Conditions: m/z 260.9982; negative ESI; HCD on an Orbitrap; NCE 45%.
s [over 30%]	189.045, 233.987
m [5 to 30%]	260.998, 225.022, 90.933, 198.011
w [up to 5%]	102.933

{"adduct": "[M-H]-", "formula": "C13H8Cl2N2", "precursor_ion": "C13H7Cl2N2-", "neutral_losses": "CHN (hydrogen cyanide) to 233.987, ClH (hydrogen chloride) to 225.022", "groups": "nitrile, benzene ring, aryl chloride", "smiles": "N#CC(=Cc1ccc[nH]1)c1ccc(Cl)c(Cl)c1", "name": "ANI-7"}
